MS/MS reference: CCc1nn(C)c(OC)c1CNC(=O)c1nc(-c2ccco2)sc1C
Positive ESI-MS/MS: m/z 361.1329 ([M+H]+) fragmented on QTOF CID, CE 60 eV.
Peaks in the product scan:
```text
192.0115(21) [C9H6NO2S+]
164.0169(36) [C8H6NOS+]
153.1028(57) [C8H13N2O+]
141.1027(14) [C7H13N2O+]
138.0792(94) [C7H10N2O+]
137.0713(59) [C7H9N2O+]
126.0788(13) [C6H10N2O+]
125.0715(12) [C6H9N2O+]
123.0556(100) [C6H7N2O+]
122.9904(24)
111.0562(9) [C5H7N2O+]
110.0607(10) [C6H8NO+]
109.0763(17) [C6H9N2+]
95.0606(13) [C5H7N2+]
95.0493(11)
93.0448(9) [C5H5N2+]
84.0447(8)
70.9953(13)
68.0499(10)
67.0547(12)
```
CCS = 190.9
